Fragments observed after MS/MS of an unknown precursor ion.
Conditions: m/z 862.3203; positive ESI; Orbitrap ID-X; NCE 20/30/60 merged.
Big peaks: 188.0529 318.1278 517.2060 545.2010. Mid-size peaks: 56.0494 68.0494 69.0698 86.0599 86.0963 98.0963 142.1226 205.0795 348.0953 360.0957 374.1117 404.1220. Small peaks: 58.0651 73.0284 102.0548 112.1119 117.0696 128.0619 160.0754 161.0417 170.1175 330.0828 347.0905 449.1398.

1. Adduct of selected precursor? [M+H]+
2. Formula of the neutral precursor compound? C43H46F3N7O7S
3. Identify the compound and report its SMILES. O=C(COCCOc1ccc(-c2cc(Nc3ccc(OC(F)(F)F)cc3)ncn2)cc1)NC(C(=O)N1CC(O)CC1C(=O)NCc1ccc(-c2scnc2C)cc1)C(C)(C)C
